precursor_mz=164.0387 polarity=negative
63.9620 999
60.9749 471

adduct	[M-H]-
formula	C5H11NO3S
groups	carboxylic acid; primary amine
smiles	C[S+]([O-])CCC(N)C(=O)O
main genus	Bombyx
instrument	Orbitrap ID-X
collision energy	NCE 60
